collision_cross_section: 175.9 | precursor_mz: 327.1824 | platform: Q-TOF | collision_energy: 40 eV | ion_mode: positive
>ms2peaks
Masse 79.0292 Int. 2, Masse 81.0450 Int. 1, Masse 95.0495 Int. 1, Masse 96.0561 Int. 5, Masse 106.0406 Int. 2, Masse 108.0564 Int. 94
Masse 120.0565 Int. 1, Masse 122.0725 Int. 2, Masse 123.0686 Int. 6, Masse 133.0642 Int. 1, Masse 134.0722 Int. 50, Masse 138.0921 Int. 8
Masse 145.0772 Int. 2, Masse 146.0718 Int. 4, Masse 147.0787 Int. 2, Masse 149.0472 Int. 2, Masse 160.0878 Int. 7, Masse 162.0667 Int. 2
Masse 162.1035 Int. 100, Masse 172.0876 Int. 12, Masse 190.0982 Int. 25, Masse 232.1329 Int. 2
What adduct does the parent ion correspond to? [M+H]+
Possible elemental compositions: C18H22N4O2 (+2.6 ppm), C14H27FO7 (+3.2 ppm), C12H24F2N4O4 (-4.4 ppm); 33 CHNOPSFCl formulas within 10 ppm
Formula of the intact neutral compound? C18H22N4O2
Annotate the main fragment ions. 162.1035 C9H12N3+, 134.0722 C7H8N3+, 108.0564 C5H6N3+
Neutral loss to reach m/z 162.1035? C9H11NO2
Hydrogen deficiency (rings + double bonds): 10
Molecular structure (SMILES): COc1ccccc1N(C)C(=O)C1CCN(c2ncccn2)CC1
